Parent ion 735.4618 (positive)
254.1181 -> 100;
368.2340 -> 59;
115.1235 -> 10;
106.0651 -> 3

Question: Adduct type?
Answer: [2M+H]+
Question: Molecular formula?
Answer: C22H29N3O2
Question: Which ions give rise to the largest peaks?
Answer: 368.2340 C22H30N3O2+, 254.1181 C16H16NO2+, 115.1235 C6H15N2+, 106.0651 C7H8N+
Question: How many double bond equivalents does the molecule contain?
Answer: 10
Question: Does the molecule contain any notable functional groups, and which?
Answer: amide, tertiary amine, benzene ring, piperazine
Question: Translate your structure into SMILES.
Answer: CCN1CCN(Cc2ccc(NC(=O)CCOc3ccccc3)cc2)CC1
Question: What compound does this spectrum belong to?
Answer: N-{4-[(4-ethylpiperazin-1-yl)methyl]phenyl}-3-phenoxypropanamide
Question: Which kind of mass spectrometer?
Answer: Bruker timsTOF Pro 2
Question: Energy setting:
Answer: 40 eV
Question: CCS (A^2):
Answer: 273.2
